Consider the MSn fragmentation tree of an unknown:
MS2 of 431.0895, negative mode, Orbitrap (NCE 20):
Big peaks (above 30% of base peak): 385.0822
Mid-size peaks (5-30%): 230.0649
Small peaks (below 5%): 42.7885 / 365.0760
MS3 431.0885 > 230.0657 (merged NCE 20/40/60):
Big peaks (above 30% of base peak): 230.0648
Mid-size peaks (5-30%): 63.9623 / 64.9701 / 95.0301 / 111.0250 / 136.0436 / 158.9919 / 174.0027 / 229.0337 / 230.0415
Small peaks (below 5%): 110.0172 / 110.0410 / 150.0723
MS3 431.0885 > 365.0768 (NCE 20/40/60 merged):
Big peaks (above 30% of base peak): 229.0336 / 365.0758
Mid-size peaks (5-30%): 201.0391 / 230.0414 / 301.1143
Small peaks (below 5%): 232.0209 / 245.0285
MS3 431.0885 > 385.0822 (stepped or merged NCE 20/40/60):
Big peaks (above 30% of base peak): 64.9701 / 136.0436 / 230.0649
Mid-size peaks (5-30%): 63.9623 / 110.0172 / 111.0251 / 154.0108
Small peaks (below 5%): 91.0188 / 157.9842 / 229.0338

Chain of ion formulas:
C18H18F3N2O5S- -(C8H5F2NO3)-> C10H13FNO2S-
C18H18F3N2O5S- -(CH3FO2)-> C17H15F2N2O3S-
C18H18F3N2O5S- -(CH2O2)-> C17H16F3N2O3S-
ADDUCT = [M+HCOO]-
FORMULA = C17H17F3N2O3S
SMILES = CCC(C)NS(=O)(=O)c1ccc(F)c(C(=O)Nc2ccc(F)c(F)c2)c1
